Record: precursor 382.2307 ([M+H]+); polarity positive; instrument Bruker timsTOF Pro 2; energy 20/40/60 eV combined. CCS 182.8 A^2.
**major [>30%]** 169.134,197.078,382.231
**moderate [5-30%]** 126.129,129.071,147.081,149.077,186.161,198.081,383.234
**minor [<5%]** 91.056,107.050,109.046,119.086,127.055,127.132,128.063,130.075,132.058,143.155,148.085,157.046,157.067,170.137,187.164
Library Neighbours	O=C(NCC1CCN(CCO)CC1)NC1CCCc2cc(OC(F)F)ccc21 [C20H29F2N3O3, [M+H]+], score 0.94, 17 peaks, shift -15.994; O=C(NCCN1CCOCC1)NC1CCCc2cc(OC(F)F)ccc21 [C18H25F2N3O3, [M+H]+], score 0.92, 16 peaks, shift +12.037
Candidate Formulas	C20H29F2N3O2 (+1.7 ppm), C18H34F2NO3P (-2.7 ppm), C20H32FN3OS (-4.2 ppm), C19H37ClFNOS (-9.0 ppm); 38 CHNOPSFCl formulas within 10 ppm
Formula	C20H29F2N3O2
Smiles	CN1CCC(CCNC(=O)NC2CCCc3cc(OC(F)F)ccc32)CC1
